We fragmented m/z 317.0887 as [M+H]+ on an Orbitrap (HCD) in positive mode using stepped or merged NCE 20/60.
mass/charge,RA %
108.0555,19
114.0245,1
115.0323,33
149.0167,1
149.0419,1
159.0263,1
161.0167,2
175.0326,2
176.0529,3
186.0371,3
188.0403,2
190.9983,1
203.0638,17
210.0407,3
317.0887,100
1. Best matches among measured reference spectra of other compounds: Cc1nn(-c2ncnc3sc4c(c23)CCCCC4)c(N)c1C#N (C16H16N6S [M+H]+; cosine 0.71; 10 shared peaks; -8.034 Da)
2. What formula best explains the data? C15H16N4S2
3. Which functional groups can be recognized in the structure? thiophene, imidazole, pyrimidine
4. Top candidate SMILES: Cn1ccnc1Sc1ncnc2sc3c(c12)CCCCC3
